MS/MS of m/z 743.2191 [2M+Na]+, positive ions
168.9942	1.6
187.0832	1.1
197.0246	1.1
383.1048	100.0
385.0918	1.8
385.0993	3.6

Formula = C18H20N2O4S
Smiles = CCNC(=O)c1cccc(NC(=O)c2ccccc2S(=O)(=O)CC)c1
Name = 3-[2-(ethanesulfonyl)benzamido]-N-ethylbenzamide
Instrument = Bruker timsTOF Pro 2
Collision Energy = 60 eV
Ccs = 253.7
